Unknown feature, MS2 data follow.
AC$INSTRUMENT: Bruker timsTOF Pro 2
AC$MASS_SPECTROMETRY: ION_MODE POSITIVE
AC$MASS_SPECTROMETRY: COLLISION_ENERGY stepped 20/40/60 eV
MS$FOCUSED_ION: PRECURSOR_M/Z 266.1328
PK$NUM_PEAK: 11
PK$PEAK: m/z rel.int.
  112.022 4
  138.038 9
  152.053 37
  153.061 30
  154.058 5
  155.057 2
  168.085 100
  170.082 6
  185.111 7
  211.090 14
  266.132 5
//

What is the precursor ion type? [M+H]+
What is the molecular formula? C13H19N3OS
Propose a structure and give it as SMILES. C#CCNC(=O)NC(C)c1nc(C(C)(C)C)cs1
